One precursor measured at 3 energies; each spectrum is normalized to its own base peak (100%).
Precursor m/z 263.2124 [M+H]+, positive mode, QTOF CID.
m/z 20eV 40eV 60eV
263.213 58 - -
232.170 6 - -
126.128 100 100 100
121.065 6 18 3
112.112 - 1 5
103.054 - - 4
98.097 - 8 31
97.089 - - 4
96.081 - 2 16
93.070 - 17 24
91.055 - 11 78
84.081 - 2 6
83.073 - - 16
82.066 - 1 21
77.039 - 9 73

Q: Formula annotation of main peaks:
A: 126.128 C8H16N+; 121.065 C8H9O+; 98.097 C6H12N+; 96.081 C6H10N+; 93.070 C7H9+; 91.055 C7H7+; 83.073 C5H9N+; 82.066 C5H8N+
Q: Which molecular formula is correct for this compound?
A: C16H26N2O
Q: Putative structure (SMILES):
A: CN1CCC(C)(CNCc2ccc(CO)cc2)CC1
Q: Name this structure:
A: [4-({[(1,4-dimethylpiperidin-4-yl)methyl]amino}methyl)phenyl]methanol
